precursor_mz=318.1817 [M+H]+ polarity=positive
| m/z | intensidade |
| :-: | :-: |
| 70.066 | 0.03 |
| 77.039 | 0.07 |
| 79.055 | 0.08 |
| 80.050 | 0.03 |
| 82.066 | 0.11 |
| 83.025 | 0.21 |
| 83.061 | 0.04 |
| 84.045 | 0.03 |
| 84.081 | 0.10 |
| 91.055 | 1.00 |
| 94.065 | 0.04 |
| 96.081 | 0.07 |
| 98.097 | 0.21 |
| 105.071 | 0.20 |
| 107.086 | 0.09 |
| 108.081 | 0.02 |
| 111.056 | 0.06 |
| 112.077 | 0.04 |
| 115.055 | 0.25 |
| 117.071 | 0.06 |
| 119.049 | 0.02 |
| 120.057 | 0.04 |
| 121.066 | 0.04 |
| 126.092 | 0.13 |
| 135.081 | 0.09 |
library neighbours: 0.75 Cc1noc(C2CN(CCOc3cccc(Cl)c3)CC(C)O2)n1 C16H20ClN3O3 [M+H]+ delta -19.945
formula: C17H23N3O3
fragments: 115.055 C9H7+; 105.071 C8H9+; 98.097 C6H12N+; 91.055 C7H7+; 83.025 C3H3N2O+
diagnostic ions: 77.039 = phenyl
groups: tertiary amine; benzene ring; morpholine
smiles: Cc1cccc(OCCN2CC(C)OC(c3nc(C)no3)C2)c1
instrument: Bruker timsTOF Pro 2
collision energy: 60 eV
ccs: 182.7
